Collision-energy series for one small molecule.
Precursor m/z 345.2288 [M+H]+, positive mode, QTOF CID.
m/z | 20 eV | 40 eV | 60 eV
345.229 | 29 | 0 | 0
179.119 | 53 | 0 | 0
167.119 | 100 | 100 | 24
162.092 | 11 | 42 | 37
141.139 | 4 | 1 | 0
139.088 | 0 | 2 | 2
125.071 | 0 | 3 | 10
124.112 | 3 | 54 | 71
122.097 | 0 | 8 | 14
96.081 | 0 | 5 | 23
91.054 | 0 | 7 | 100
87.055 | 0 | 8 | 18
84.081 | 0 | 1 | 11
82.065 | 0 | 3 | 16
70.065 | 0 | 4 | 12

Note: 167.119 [C9H15N2O+] is the top peak at low CE, replaced by 91.054 [C7H7+] once the energy is high.
Question: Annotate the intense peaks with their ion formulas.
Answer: 179.119 C10H15N2O+; 167.119 C9H15N2O+; 162.092 C10H12NO+; 125.071 C6H9N2O+; 124.112 C8H14N+; 122.097 C8H12N+; 96.081 C6H10N+; 91.054 C7H7+
Question: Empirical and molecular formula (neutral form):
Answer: C19H28N4O2
Question: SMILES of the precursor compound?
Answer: O=C(Cc1ccccc1)NCCNC(=O)NC1CCN(C2CC2)CC1
Question: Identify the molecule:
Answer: N-(2-{[(1-cyclopropylpiperidin-4-yl)carbamoyl]amino}ethyl)-2-phenylacetamide
